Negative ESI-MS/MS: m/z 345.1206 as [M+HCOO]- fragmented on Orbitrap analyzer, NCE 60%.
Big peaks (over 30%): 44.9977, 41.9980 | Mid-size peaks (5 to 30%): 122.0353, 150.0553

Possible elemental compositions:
C15H16N4O3 (+0.5 ppm), C13H18F2N4S (+1.2 ppm), C12H20ClF3N2O (+2.6 ppm), C10H25ClN4S2 (+4.9 ppm), C13H21N2O4P (-5.0 ppm); 20 CHNOPSFCl formulas within 5 ppm
Elemental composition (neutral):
C15H16N4O3
The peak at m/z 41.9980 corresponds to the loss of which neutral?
C15H17N3O4
Which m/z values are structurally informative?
41.9980 = cyanate
Which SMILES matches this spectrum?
COc1cccc(C(=O)NCCNC(=O)c2cnccn2)c1
What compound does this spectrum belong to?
N-(2-{[(3-methoxyphenyl)carbonyl]amino}ethyl)pyrazine-2-carboxamide
